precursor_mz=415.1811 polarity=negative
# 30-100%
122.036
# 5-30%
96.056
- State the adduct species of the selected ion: [M-H]-
- Formulas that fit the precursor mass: C21H28N4O3S (+0.4 ppm), C15H29N8O2PS (+2.9 ppm), C19H33ClF3O2P (+6.0 ppm), C9H25F5N10OS (+7.2 ppm); 130 CHNOPSFCl formulas within 10 ppm
- Which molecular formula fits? C21H28N4O3S
- Main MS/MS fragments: 122.036 C5H4N3O-, 96.056 C4H6N3-
- What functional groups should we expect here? sulfone; urea; benzene ring; pyrrolidine; pyrazole
- Give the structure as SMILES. Cc1cc(C)cc(C2CCN(C(=O)Nc3cc(C)nn3C3CCS(=O)(=O)C3)C2)c1
- Instrument: Bruker timsTOF Pro 2
- Collision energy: 60 eV
- CCS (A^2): 223.9
